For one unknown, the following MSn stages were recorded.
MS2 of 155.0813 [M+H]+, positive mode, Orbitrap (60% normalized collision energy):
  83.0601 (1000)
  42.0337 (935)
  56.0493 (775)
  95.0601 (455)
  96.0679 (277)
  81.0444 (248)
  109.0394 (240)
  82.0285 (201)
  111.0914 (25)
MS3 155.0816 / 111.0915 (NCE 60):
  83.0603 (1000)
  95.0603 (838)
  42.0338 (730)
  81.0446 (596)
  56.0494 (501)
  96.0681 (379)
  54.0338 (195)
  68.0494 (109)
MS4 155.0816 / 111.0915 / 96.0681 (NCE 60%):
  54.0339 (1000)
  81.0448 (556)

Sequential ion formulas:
C7H11N2O2+, minus CO2 gives C6H11N2+, minus CH3 gives C5H8N2+
1. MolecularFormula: C7H10N2O2
2. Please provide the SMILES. CCc1nn(C)cc1C(=O)O
